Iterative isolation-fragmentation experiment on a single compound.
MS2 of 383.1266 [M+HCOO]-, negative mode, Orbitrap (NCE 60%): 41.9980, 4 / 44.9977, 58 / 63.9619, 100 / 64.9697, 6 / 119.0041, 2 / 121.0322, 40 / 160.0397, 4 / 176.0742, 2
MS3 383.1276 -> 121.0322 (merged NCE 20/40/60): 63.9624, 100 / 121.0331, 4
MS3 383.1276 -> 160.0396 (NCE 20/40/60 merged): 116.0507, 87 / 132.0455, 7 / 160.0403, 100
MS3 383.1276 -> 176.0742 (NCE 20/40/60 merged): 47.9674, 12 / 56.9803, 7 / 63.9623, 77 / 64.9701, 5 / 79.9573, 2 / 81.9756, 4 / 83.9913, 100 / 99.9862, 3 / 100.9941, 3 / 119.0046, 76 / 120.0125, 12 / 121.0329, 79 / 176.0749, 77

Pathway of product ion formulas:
C17H23N2O6S- -(C13H14N2O4)-> C4H9O2S-
C17H23N2O6S- -(C8H17NO4S)-> C9H6NO2-
C17H23N2O6S- -(C10H9NO4)-> C7H14NO2S-
FORMULA: C16H22N2O4S
SMILES: CC(C)CS(=O)(=O)C1CN(C(=O)CNC(=O)c2ccccc2)C1
